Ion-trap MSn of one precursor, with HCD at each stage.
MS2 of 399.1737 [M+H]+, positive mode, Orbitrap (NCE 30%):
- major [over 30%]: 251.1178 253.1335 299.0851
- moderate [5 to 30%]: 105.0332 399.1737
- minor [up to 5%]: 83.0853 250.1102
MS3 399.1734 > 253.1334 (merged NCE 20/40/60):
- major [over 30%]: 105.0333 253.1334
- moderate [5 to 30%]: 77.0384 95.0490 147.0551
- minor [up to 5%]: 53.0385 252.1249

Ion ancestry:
C22H27N2O3S+ -(C6H10O2S)-> C16H17N2O+
1. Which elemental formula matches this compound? C22H26N2O3S
2. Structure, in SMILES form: O=C(c1ccccc1)N1CCCc2ccc(NS(=O)(=O)C3CCCCC3)cc21
